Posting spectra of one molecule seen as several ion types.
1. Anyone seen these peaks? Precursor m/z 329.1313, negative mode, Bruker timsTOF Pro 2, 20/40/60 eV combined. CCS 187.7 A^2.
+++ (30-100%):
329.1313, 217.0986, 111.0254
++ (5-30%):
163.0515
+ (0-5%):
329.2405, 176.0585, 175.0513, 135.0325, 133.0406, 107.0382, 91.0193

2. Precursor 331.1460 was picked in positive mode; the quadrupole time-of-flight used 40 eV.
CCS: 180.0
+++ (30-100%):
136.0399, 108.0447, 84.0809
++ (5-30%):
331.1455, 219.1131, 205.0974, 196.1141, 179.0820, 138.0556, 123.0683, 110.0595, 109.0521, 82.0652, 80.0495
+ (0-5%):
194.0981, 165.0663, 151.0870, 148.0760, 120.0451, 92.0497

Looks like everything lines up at 330.1386 from 329.1313 as [M-H]-, 330.1387 from 331.1460 as [M+H]+ neutral.
{"formula": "C18H19FN2O3", "fragments": "from the [M-H]- precursor, 217.0986 C12H13N2O2-; 163.0515 C8H7N2O2-; 111.0254 C6H4FO-; 107.0382 C6H5NO-; 91.0193 C6H3O-", "name": "5-[4-(2-fluorophenoxy)piperidine-1-carbonyl]-4-methyl-1,2-dihydropyridin-2-one", "smiles": "Cc1cc(=O)[nH]cc1C(=O)N1CCC(Oc2ccccc2F)CC1"}
